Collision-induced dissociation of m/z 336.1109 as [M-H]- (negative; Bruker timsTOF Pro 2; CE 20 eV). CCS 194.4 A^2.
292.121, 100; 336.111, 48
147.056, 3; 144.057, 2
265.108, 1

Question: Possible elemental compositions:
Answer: C11H21Cl2N7O (-0.9 ppm), C12H24ClF3NO2P (-1.0 ppm), C13H24Cl2F3NO (-1.6 ppm), C17H15N5O3 (+2.0 ppm), C13H19F3N3O2P (+4.4 ppm); 60 CHNOPSFCl formulas within 10 ppm
Question: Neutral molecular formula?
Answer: C17H15N5O3
Question: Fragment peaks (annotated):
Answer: 292.121 C16H14N5O-
Question: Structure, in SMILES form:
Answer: C(=O)(O)c1ccc(C(=O)N2CCN(c3ncccc3C#N)CC2)cn1
